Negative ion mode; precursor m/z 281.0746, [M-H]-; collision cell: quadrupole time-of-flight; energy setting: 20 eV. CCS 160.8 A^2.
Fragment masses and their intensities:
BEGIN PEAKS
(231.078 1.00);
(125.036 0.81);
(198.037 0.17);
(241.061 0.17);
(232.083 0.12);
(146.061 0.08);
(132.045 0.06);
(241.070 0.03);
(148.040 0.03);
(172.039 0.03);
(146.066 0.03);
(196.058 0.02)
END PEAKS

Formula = C13H12F2N2O3
Smiles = Cc1cc(C(=O)NCc2ccccc2OC(F)F)on1
Name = N-{[2-(difluoromethoxy)phenyl]methyl}-3-methyl-1,2-oxazole-5-carboxamide
